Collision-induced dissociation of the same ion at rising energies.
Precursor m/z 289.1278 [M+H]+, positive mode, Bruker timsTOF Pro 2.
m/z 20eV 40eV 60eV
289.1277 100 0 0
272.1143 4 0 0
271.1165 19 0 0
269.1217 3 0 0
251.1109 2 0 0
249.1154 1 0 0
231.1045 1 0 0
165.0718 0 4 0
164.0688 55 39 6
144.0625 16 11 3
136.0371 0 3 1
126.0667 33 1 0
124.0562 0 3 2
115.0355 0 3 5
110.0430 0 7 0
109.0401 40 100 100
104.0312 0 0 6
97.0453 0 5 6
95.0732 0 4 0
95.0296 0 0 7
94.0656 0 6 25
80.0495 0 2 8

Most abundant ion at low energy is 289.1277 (C12H16F3N4O+); at high energy it is 109.0401 (C5H5N2O+).
Which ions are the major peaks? 271.1165 C12H14F3N4+, 164.0688 C7H9F3N+, 126.0667 C5H8N3O+, 109.0401 C5H5N2O+, 94.0656 C6H8N+
Top-ranked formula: C12H15F3N4O
Annotation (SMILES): Cn1ccc(C(=O)NCC23CNCC2(C(F)(F)F)C3)n1
